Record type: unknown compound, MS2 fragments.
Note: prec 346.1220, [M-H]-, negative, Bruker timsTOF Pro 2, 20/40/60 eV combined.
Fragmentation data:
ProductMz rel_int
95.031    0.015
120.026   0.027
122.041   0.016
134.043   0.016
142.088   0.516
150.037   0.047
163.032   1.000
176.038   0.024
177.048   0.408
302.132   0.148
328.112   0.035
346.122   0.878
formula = C17H18FN3O4
smiles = O=C(Cn1cnc2ccc(F)cc2c1=O)NC1(C(=O)O)CCCCC1
